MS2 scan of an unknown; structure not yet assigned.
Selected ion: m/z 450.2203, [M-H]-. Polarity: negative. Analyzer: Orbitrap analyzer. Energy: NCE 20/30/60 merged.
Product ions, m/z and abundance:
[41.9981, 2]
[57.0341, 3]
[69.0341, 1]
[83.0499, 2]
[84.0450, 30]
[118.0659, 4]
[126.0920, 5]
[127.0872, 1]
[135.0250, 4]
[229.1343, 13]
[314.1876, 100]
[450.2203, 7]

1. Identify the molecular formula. C26H30FN3O3
2. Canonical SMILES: O=C(NC(CN1CCCC1=O)c1ccccc1)C1CCCN(C(=O)Cc2ccc(F)cc2)C1
